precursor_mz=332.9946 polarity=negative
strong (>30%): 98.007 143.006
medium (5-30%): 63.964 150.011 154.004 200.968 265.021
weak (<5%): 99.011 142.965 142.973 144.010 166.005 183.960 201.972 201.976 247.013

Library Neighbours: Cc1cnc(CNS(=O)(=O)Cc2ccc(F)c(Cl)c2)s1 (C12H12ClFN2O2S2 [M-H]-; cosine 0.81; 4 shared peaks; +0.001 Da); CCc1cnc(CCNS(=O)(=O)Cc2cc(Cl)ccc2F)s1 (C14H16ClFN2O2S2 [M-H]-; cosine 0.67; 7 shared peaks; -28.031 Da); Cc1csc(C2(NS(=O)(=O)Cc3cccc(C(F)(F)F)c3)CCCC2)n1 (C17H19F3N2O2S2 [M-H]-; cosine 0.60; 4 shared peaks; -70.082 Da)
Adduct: [M-H]-
Candidate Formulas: C12H12ClFN2O2S2 (+1.8 ppm), C18H7O5P (-3.7 ppm), C20H5ClF2O (+6.5 ppm); 113 CHNOPSFCl formulas within 10 ppm
Formula: C12H12ClFN2O2S2
Groups: sulfonamide; benzene ring; thiazole; aryl fluoride; aryl chloride
Smiles: Cc1cnc(CNS(=O)(=O)Cc2cc(Cl)ccc2F)s1
Instrument: Bruker timsTOF Pro 2
Collision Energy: 40 eV
Ccs: 171.5
